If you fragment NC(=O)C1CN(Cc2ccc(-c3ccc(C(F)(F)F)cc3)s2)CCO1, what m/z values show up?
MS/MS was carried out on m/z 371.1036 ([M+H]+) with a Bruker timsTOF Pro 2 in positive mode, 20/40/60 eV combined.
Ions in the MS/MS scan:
MAJOR [above 30% of base peak]: [241.0289	177.0519	129.0546]
MODERATE [5-30%]: [296.0791	96.0911	125.0592	195.9983	224.0501	258.0498	306.0165	170.9613]
